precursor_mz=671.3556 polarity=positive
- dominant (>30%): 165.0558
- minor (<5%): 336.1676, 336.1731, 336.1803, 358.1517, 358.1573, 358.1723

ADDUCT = [2M+H]+
NEUTRAL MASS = 335.1733
FORMULA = C18H25NO5
FRAGMENTS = 165.0558 C9H9O3+
GROUPS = ester; amide; methoxy; benzene ring; piperidine
SMILES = C1CC(C)N(C(=O)COC(=O)c2c(OC)cccc2OC)C(C)C1
INSTRUMENT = Bruker timsTOF Pro 2
COLLISION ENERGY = 40 eV
